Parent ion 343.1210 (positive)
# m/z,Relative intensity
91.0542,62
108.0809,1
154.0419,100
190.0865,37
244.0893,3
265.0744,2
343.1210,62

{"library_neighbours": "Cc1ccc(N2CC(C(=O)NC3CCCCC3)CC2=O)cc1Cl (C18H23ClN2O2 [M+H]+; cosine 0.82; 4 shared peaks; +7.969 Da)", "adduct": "[M+H]+", "neutral_mass": "342.1135", "candidate_formulas": "C19H19ClN2O2 (+0.6 ppm), C10H15FN10OS (+0.6 ppm), C16H23Cl2F3 (+2.4 ppm), C9H19FN6O5S (+4.5 ppm); 38 CHNOPSFCl formulas within 5 ppm", "formula": "C19H19ClN2O2", "diagnostic_ions": "91.0542 = benzyl/tropylium", "smiles": "Cc1c(Cl)cccc1N1CC(C(=O)NCc2ccccc2)CC1=O", "instrument": "Orbitrap ID-X", "collision_energy": "20% (normalized)"}
